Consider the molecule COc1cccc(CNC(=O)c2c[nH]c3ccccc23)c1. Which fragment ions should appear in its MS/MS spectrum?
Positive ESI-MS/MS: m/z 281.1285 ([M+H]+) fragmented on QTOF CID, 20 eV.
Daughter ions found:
strong (>30%): 121.066 281.129 144.045
medium (5-30%): 118.066 238.123
weak (<5%): 130.065 264.102 91.055
